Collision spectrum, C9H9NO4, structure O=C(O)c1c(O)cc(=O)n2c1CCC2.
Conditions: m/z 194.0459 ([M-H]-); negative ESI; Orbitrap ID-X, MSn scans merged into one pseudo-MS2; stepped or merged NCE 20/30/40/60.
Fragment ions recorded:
41.0030 248
64.0191 66 C4H2N-
65.9983 22
104.0504 151 C7H6N-
106.0660 370 C7H8N-
108.0452 82 C6H6NO-
150.0557 999 C8H8NO2-
194.0451 250 C9H8NO4-
